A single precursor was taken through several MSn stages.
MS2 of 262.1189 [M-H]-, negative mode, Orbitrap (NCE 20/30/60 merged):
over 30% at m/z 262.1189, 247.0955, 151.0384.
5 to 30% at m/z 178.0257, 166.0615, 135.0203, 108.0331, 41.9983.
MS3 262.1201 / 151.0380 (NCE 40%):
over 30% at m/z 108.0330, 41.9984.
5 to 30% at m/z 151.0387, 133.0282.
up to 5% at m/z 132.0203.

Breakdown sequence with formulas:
C13H16N3O3-, minus C7H11O gives C6H5N3O2-
Q: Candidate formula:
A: C13H17N3O3
Q: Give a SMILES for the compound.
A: COc1ncc(NC(=O)C2CC2(C)C)cc1C(N)=O
